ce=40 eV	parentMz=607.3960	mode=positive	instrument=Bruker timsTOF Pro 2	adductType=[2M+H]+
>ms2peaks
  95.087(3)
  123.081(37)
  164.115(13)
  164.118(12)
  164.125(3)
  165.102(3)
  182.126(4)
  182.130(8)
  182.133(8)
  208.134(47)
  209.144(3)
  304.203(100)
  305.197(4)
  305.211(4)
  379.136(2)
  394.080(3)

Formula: C17H25N3O2
Groups: amide, pyrazole
Name: N-[(2R,3S)-2-(1,5-dimethyl-1H-pyrazol-4-yl)oxolan-3-yl]cyclohept-1-ene-1-carboxamide
Smiles: Cc1c(C2OCCC2NC(=O)C2=CCCCCC2)cnn1C
